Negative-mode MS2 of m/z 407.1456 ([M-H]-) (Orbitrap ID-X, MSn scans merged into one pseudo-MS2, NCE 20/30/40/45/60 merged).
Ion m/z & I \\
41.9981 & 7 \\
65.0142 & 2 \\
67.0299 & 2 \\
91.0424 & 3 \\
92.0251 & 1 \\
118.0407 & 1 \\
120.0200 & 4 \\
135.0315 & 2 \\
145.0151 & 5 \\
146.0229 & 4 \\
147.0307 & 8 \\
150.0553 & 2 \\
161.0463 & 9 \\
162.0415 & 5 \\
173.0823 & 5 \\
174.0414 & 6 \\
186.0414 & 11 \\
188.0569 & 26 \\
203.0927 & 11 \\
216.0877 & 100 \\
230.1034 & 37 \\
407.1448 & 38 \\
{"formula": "C20H20N6O4", "smiles": "C1CCCN1c1ncc2c(=O)n(CC(=O)Nc3ccc(C(=O)OC)cc3)cnc2n1"}
